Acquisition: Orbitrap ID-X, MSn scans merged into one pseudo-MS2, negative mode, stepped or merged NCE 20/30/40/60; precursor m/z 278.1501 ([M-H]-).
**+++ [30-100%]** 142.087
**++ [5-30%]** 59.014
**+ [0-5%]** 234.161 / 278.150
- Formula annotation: C14H21N3O3
- Which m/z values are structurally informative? 59.014 = acetate or sugar cross-ring ion
- Proposed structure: Cc1n[nH]c(C)c1CC(=O)N1CCCCC1CC(=O)O
